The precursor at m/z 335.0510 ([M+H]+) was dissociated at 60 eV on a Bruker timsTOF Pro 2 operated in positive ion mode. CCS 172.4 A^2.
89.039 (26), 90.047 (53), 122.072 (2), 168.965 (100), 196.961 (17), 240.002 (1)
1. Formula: C14H15BrN4O
2. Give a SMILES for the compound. Cc1ccc(Br)cc1C(=O)NCCNc1cnccn1
